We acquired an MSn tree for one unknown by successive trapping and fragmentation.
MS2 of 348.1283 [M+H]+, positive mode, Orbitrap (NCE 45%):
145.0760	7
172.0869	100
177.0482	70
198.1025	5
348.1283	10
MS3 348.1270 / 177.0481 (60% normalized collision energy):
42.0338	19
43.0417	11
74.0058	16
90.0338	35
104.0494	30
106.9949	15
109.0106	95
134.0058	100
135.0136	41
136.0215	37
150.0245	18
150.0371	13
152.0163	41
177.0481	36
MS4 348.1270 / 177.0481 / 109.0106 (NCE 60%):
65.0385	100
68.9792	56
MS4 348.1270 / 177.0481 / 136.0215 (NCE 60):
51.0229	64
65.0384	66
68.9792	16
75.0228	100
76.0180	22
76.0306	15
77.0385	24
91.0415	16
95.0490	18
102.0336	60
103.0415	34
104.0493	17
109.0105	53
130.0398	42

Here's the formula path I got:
C19H18N5S+, minus C10H9N3 gives C9H9N2S+, minus C2H3N gives C7H6NS+
{"formula": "C19H17N5S", "smiles": "c12ccccc1nc(N1CCN(c3nsc4ccccc34)CC1)cn2"}
